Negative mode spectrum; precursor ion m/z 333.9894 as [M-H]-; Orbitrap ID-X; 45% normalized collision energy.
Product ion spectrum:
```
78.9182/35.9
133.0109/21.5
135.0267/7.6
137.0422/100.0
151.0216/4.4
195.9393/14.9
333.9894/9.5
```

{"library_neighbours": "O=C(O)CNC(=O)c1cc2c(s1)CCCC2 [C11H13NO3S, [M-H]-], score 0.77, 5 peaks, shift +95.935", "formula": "C15H14BrNOS", "diagnostic_ions": "78.9182 = bromide", "name": "N-(4-bromophenyl)-4,5,6,7-tetrahydro-1-benzothiophene-2-carboxamide", "smiles": "O=C(Nc1ccc(Br)cc1)c1cc2c(s1)CCCC2"}
